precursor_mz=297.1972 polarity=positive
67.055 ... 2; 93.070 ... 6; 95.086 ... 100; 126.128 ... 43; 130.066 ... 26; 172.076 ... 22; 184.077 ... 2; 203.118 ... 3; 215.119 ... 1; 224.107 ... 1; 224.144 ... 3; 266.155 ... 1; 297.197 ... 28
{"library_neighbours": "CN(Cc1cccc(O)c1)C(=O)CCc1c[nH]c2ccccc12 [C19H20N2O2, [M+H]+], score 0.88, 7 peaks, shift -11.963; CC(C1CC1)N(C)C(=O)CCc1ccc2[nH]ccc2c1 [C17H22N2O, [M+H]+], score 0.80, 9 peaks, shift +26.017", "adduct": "[M+H]+", "neutral_mass": "296.1889", "formula": "C19H24N2O", "fragments": "172.076 C11H10NO+; 130.066 C9H8N+; 126.128 C8H16N+; 95.086 C7H11+; 93.070 C7H9+", "groups": "amide, benzene ring, indole", "smiles": "c1cc2[nH]ccc2cc1CCC(=O)N(C)C(C1CC1)C1CC1", "name": "N-(dicyclopropylmethyl)-3-(1H-indol-5-yl)-N-methylpropanamide", "instrument": "Bruker timsTOF Pro 2", "collision_energy": "20 eV", "ccs": "174.1"}
